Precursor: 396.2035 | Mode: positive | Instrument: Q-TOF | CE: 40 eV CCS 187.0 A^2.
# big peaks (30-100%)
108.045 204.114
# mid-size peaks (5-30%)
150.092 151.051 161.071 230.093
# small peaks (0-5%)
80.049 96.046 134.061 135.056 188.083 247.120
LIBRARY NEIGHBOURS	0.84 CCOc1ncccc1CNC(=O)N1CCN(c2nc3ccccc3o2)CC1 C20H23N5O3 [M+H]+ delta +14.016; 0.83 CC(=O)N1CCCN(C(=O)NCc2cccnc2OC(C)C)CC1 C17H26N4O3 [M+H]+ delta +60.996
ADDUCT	[M+H]+
FORMULA	C21H25N5O3
FRAGMENTS	230.093 C12H12N3O2+; 204.114 C11H14N3O+; 108.045 C6H6NO+
SMILES	CCCOc1ccc(CNC(=O)N2CCN(c3nc4ccccc4o3)CC2)cn1
